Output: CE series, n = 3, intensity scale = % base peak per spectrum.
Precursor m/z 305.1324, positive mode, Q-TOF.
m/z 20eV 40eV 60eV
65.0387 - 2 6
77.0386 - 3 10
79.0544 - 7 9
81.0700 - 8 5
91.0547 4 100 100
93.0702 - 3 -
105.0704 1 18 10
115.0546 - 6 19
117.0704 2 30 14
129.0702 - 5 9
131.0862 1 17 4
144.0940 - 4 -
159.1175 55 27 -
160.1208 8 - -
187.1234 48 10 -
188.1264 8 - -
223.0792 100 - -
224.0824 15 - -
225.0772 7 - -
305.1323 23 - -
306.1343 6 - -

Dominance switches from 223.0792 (C12H15O2S+) to 91.0547 (C7H7+) across the collision energy range.
{"adduct": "[M+H]+", "fragments": "223.0792 C12H15O2S+; 159.1175 C12H15+; 131.0862 C10H11+; 117.0704 C9H9+; 115.0546 C9H7+; 105.0704 C8H9+; 91.0547 C7H7+; 77.0386 C6H5+", "formula": "C16H20N2O2S", "smiles": "Cc1ccn(S(=O)(=O)c2ccc(C3CCCCC3)cc2)n1"}
